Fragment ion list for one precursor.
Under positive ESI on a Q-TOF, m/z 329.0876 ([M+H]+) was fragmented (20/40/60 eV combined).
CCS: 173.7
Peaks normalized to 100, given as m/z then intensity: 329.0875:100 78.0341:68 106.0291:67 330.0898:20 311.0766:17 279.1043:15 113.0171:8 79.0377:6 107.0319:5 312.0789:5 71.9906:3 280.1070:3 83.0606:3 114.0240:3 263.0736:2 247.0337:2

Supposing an [M+H]+ ion, M works out to 329.0876 - 1.0073 = 328.0803 Da.
Accurate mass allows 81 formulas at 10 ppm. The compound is C16H13FN4OS (+2.8 ppm, 12 rings plus double bonds).
Annotated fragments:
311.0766 C16H12FN4S+, loss of water (H2O)
113.0171 C4H5N2S+, loss of C12H9FN2O
106.0291 C6H4NO+, loss of C10H10FN3S
83.0606 C4H7N2+, loss of C12H7FN2OS
78.0341 C5H4N+, loss of C11H10FN3OS
Portions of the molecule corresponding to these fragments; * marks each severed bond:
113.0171 *Sc1nccn1C
106.0291 *C(=O)c1cccnc1
83.0606 *c1nccn1C
78.0341 *c1cccnc1
Identified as N-{5-fluoro-2-[(1-methyl-1H-imidazol-2-yl)sulfanyl]phenyl}pyridine-3-carboxamide (C16H13FN4OS); SMILES: c1(Sc2ccc(F)cc2NC(=O)c2cccnc2)nccn1C
